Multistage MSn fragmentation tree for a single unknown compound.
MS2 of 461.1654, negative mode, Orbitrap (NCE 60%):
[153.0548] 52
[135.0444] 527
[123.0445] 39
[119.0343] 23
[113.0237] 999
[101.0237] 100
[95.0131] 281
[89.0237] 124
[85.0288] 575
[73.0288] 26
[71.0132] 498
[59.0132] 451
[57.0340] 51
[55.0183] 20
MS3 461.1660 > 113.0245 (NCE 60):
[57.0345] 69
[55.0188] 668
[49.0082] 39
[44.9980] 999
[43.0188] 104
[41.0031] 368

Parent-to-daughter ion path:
C20H29O12- -(C15H24O9)-> C5H5O3-
ADDUCT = [M-H]-
FORMULA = C20H30O12
CLASS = Organic oxygen compounds / Organooxygen compounds
NP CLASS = Shikimates and Phenylpropanoids / Phenylethanoids (C6-C2)
NAME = Verbasoside
SMILES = CC1OC(OC2C(O)C(CO)OC(OCCc3ccc(O)c(O)c3)C2O)C(O)C(O)C1O
